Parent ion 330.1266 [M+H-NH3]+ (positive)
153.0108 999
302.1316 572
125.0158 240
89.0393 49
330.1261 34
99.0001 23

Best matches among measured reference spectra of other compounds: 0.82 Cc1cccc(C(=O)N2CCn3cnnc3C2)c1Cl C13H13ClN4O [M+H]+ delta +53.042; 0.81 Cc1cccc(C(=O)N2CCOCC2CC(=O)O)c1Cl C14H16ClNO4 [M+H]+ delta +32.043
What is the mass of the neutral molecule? 346.1448
Formula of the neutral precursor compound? C19H23ClN2O2
Ion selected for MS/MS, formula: C19H21ClNO2+
Main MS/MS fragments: 302.1316 C18H21ClNO+; 153.0108 C8H6ClO+; 125.0158 C7H6Cl+; 89.0393 C7H5+
So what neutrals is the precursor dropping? CO (carbon monoxide) to 302.1316
Best-matching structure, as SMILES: Cc1ccc(C(=O)NC2(C(N)=O)C3CC4CC(C3)CC2C4)c(Cl)c1
Which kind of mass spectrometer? Bruker timsTOF Pro 2
CE: stepped 20/40/60 eV
CCS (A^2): 172.9
